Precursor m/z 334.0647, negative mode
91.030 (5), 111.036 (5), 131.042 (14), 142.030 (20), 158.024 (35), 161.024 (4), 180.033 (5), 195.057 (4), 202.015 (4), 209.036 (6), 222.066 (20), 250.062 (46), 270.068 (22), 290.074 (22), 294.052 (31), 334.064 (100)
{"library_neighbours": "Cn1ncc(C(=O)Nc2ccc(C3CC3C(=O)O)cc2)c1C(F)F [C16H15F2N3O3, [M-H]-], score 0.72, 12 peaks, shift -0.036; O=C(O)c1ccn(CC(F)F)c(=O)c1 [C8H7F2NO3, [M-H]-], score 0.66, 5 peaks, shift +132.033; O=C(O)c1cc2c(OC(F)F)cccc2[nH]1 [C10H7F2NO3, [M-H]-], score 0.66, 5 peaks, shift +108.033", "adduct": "[M-H]-", "candidate_formulas": "C15H11F2N3O4 (+0.6 ppm), C8H19FN3O6PS (+1.1 ppm), C11H16ClFN5O2P (+1.7 ppm), C7H19Cl2N7O2S (+6.5 ppm); 91 CHNOPSFCl formulas within 10 ppm", "formula": "C15H11F2N3O4", "precursor_ion": "C15H10F2N3O4-", "fragments": "294.052 C15H8N3O4-; 290.074 C14H10F2N3O2-; 270.068 C14H9FN3O2-; 250.062 C14H8N3O2-; 222.066 C13H8N3O-; 158.024 C9H4NO2-; 142.030 C9H4NO-; 131.042 C5H5F2N2-", "neutral_losses": "CO2 (carbon dioxide) to 290.074", "smiles": "Cn1ncc(C(=O)Nc2ccc3oc(C(=O)O)cc3c2)c1C(F)F", "instrument": "Bruker timsTOF Pro 2", "collision_energy": "20/40/60 eV combined", "ccs": "196.2"}
